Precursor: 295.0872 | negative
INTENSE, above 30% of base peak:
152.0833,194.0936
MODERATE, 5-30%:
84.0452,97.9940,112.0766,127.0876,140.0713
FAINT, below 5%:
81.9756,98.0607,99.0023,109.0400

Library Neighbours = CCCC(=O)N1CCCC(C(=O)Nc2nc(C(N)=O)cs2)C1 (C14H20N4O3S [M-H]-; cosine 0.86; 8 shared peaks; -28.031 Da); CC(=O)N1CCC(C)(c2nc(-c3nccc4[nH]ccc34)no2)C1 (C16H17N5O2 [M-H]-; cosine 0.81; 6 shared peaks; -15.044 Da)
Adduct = [M-H]-
Neutral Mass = 296.0943
Formula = C12H16N4O3S
Precursor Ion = C12H15N4O3S-
Fragments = 140.0713 C7H10NO2-; 127.0876 C6H11N2O-; 112.0766 C6H10NO-; 99.0023 C3H3N2S-; 98.0607 C5H8NO-; 97.9940 C3H2N2S-; 84.0452 C4H6NO-; 81.9756 C3NS-
Smiles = CC(=O)N1CCC(C)(C(=O)Nc2nc(C(N)=O)cs2)C1
Instrument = Bruker timsTOF Pro 2
Collision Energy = 60 eV
Ccs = 172.0
